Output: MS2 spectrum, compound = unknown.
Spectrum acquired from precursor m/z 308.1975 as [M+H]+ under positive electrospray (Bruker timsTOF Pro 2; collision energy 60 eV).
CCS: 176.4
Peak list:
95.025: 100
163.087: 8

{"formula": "C16H25N3O3", "smiles": "CCC(CC)(CNC(=O)c1ccn(C2CCCC2)n1)C(=O)O", "name": "2-{[(1-cyclopentyl-1H-pyrazol-3-yl)formamido]methyl}-2-ethylbutanoic acid"}
